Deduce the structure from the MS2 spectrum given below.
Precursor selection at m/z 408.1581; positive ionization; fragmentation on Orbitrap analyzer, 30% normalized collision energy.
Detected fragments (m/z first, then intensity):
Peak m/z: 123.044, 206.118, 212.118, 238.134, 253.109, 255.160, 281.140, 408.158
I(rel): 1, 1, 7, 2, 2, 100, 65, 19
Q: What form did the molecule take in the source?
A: [M+H]+
Q: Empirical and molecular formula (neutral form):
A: C22H22ClN5O
Q: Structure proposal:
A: N(C(=O)N1CCN(c2ccc(-c3ccccc3C)nn2)CC1)c1ccccc1Cl
